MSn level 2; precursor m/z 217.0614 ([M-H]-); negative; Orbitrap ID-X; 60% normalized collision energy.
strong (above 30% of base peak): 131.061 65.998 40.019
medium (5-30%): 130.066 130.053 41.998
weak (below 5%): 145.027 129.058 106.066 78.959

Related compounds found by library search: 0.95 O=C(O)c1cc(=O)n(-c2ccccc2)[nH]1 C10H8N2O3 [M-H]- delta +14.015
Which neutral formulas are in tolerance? C9H12F2N2S (-1.1 ppm), C7H14F3O2P (+1.5 ppm), C6H11ClN6O (+1.8 ppm), C11H10N2O3 (-2.1 ppm), C6H10F4N2O2 (+3.8 ppm); 6 CHNOPSFCl formulas within 5 ppm
Which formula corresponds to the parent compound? C11H10N2O3
Predicted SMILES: Cc1ccc(-n2[nH]c(C(=O)O)cc2=O)cc1
